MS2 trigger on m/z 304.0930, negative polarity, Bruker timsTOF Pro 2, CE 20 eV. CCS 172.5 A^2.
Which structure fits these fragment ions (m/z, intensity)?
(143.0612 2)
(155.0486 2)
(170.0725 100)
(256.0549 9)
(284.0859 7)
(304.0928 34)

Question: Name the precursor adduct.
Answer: [M-H]-
Question: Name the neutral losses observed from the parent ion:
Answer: FH (hydrogen fluoride) to 284.0859
Question: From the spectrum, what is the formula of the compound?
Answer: C15H16FN3OS
Question: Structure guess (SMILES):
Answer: Cc1cc(NC(=O)C2CCCS2)n(-c2ccccc2F)n1
